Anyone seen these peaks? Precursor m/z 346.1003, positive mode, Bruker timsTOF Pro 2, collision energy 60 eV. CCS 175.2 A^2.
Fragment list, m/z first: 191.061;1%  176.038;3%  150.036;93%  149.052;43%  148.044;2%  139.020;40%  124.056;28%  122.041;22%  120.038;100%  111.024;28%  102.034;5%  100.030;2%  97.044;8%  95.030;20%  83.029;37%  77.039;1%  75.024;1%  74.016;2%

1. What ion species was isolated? [M+H]+
2. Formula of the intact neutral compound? C17H13F2N3O3
3. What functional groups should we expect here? amide, phenol, benzene ring, aryl fluoride
4. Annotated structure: Cc1nc(C(NC(=O)c2cc(F)ccc2O)c2ccccc2F)no1
